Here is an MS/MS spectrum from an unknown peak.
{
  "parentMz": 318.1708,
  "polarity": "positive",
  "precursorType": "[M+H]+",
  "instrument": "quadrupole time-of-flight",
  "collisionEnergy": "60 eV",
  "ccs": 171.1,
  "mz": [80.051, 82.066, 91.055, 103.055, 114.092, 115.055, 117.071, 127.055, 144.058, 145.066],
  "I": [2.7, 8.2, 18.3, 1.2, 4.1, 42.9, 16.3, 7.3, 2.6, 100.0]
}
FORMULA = C18H23NO4
SMILES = COCC1CC(OC)CN1C(=O)Cc1c(C)oc2ccccc12
